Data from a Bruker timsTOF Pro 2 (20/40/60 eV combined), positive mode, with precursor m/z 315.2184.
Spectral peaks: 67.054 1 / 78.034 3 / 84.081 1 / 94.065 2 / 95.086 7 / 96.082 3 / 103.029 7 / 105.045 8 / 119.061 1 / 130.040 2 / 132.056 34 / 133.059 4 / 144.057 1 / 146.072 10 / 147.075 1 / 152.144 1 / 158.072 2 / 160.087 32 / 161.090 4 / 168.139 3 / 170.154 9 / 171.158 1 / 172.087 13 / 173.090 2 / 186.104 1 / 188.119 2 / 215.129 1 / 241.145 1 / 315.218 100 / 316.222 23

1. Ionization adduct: [M+H]+
2. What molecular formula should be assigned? C18H26N4O
3. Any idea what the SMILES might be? CC1(C)CCC(CN2CCCN(c3ncccc3C#N)CC2)O1
